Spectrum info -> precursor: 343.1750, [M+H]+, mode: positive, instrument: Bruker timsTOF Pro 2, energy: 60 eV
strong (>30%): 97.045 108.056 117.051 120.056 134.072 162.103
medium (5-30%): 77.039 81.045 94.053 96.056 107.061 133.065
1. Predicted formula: C16H21F3N4O
2. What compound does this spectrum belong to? N-[1-(pyridazin-3-yl)piperidin-3-yl]-1-(trifluoromethyl)cyclopentane-1-carboxamide
3. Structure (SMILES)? O=C(NC1CCCN(c2cccnn2)C1)C1(C(F)(F)F)CCCC1
